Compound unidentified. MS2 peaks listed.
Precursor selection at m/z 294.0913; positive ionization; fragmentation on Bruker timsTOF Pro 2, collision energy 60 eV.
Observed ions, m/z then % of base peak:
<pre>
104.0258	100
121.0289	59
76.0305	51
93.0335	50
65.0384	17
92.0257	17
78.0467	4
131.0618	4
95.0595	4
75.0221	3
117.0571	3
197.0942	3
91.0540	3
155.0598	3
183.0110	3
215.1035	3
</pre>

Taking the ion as [M+H]+, the neutral mass is 294.0913 - 1.0073 = 293.0840 Da.
Formula: C13H15N3O3S, +2.1 ppm, RDBE 8 (one of 42 candidates at 10 ppm).
Main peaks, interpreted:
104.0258 C5H2N3+, loss of C8H14O3S
95.0595 C5H7N2+, loss of C8H9NO3S
92.0257 C4H2N3+, loss of C9H14O3S
78.0467 C6H6+, loss of C7H10N3O3S
76.0305 C6H4+, loss of C7H12N3O3S
75.0221 C6H3+, loss of C7H13N3O3S
Interpreted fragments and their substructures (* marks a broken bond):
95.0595 *c1cn(C)nc1C
78.0467 *c1ccc(*)cc1
76.0305 *c1ccc(*)cc1
75.0221 *c1ccc(*)cc1
Solution: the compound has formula C13H15N3O3S and SMILES Cc1nn(C)cc1NC(=O)c1ccc(S(C)(=O)=O)cc1.
